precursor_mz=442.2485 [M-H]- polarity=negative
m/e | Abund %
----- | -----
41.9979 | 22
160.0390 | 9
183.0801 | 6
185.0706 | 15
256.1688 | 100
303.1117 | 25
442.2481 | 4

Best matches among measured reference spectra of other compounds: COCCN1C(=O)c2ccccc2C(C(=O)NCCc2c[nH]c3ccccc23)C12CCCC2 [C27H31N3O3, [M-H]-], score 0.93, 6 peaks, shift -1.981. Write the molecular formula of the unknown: C28H33N3O2. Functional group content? amide, lactam, benzene ring, indole. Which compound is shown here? EiM08-30567. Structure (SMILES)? CCCCN1C(=O)c2ccccc2C(C(=O)NCCc2c[nH]c3ccccc23)C12CCCC2. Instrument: Orbitrap ID-X. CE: 30% (normalized).
